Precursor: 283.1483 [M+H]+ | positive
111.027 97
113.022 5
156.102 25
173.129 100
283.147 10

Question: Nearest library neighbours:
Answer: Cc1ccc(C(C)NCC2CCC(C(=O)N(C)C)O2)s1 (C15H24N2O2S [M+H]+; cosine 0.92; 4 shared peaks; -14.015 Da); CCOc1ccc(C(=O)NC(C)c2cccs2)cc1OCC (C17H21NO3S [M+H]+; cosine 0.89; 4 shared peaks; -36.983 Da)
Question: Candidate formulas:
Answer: C14H22N2O2S (+2.9 ppm), C13H24ClFO3 (+4.3 ppm), C11H21ClF2N4 (-4.5 ppm), C16H23ClO2 (+8.4 ppm); 22 CHNOPSFCl formulas within 10 ppm
Question: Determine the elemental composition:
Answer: C14H22N2O2S
Question: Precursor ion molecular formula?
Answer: C14H23N2O2S+
Question: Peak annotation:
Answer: 173.129 C8H17N2O2+, 156.102 C8H14NO2+, 111.027 C6H7S+
Question: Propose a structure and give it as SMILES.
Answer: CC(NCC1CCC(C(=O)N(C)C)O1)c1cccs1
Question: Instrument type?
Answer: Bruker timsTOF Pro 2
Question: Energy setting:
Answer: 20 eV
Question: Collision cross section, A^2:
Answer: 162.5
